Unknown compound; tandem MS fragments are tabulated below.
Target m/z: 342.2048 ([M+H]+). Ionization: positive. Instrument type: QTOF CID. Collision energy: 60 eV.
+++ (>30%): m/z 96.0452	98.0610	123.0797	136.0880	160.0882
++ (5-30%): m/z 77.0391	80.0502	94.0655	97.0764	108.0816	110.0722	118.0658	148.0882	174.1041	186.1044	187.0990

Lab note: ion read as [M+H]+, so M = 342.2048 - 1.0073 = 341.1975 Da.
Got 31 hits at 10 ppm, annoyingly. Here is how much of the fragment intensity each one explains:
C14H24FN7O2 -0.1 ppm, 92%
C15H28N5O2P -1.6 ppm, 92%
C17H23N7O +3.3 ppm, 100%
C14H27N7OS -6.6 ppm, 92%
The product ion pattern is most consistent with C17H23N7O (mass error +3.3 ppm, RDBE 10).
Product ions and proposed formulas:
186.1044 C11H12N3+, loss of C6H12N4O
174.1041 C10H12N3+, loss of C7H12N4O
160.0882 C9H10N3+, loss of C8H14N4O
148.0882 C8H10N3+, loss of C9H14N4O
136.0880 C7H10N3+, loss of C10H14N4O
123.0797 C8H11O+, loss of C9H13N7
110.0722 C5H8N3+, loss of C12H16N4O
Annotation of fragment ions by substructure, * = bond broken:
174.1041 *C(c1nc(C2CC2)n[nH]1)C(*)C1CC1
136.0880 *CC(*)c1nc(C2CC2)n[nH]1
110.0722 *c1nc(C2CC2)n[nH]1
With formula C17H23N7O, the structure that explains the spectrum is Cc1c(C(=O)N2CC(c3nc(C4CC4)n[nH]3)C(C3CC3)C2)nnn1C.
